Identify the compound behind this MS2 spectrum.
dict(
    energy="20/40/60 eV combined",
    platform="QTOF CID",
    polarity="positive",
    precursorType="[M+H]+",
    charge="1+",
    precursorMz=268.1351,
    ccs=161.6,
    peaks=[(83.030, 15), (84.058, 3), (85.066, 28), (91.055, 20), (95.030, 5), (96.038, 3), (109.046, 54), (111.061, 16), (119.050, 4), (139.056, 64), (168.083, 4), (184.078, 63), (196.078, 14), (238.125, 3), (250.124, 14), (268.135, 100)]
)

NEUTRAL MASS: 267.1271
PRECURSOR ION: C14H19FNO3+
FRAGMENTS: 184.078 C9H11FNO2+, 139.056 C8H8FO+, 111.061 C7H8F+, 109.046 C7H6F+, 85.066 C5H9O+
DIAGNOSTIC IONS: 109.046 = fluorobenzyl
FORMULA: C14H18FNO3
RDBE: 6
GROUPS: amide, benzene ring, aryl fluoride
SMILES: Cc1ccc(F)c(OCC(=O)NCC2CCCO2)c1
